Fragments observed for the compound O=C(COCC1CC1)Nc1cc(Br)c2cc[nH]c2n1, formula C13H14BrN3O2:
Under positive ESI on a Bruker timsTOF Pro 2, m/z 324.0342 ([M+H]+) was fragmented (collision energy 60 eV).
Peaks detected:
<peaks>
(251.978 5) "C9H7BrN3O+"
(223.982 43) "C8H7BrN3+"
(221.968 9) "C8H5BrN3+"
(211.982 15) "C7H7BrN3+"
(196.971 10) "C7H6BrN2+"
(194.955 88) "C7H4BrN2+"
(173.059 7)
(169.077 6)
(158.072 4) "C9H8N3+"
(145.064 25)
(144.055 29) "C8H6N3+"
(143.048 27)
(133.064 25)
(132.056 4) "C7H6N3+"
(130.054 4)
(118.053 69) "C7H6N2+"
(116.037 100) "C7H4N2+"
(106.052 6)
(91.042 6) "C6H5N+"
</peaks>
CCS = 168.7
